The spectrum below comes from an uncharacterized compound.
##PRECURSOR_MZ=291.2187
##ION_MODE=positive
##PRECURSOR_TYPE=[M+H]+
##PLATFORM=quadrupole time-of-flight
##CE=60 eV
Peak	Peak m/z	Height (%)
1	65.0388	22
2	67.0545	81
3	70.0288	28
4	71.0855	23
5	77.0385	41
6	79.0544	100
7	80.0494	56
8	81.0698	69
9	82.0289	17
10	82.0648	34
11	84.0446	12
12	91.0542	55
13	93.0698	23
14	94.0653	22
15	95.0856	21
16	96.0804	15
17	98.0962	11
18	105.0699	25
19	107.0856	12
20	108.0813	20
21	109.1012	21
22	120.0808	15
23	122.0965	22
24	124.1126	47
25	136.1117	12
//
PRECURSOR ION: C16H27N4O+
FRAGMENTS: 81.0698 C6H9+; 79.0544 C6H7+; 67.0545 C5H7+
FORMULA: C16H26N4O
RDBE: 6
GROUPS: amide, pyrrolidine
SMILES: CC(C)CCn1cc(C(=O)N2CCC3CCCCC32)nn1
NAME: 1-[1-(3-methylbutyl)-1H-1,2,3-triazole-4-carbonyl]-octahydro-1H-indole
